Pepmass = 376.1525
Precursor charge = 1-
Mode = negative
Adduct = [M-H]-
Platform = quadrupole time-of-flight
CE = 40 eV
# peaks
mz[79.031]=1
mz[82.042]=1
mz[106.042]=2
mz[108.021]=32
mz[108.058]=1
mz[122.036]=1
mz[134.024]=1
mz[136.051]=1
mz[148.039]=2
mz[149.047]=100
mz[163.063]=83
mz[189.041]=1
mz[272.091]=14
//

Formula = C19H19N7O2
Smiles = Cn1ncc2c(=O)n(CC(=O)Nc3ccnn3CCc3ccccc3)cnc21
Name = 2-{1-methyl-4-oxo-1H,4H,5H-pyrazolo[3,4-d]pyrimidin-5-yl}-N-[1-(2-phenylethyl)-1H-pyrazol-5-yl]acetamide
